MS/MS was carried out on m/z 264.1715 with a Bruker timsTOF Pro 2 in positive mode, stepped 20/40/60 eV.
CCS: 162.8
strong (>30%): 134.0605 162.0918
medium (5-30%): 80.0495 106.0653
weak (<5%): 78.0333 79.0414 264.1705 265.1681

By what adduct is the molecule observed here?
[M+H]+
Provide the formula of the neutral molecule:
C14H21N3O2
Structure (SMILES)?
c1cnccc1C1OCCCC1NC(=O)C(N)CC
Name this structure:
(2S)-2-amino-N-[(2R,3S)-2-(pyridin-4-yl)oxan-3-yl]butanamide
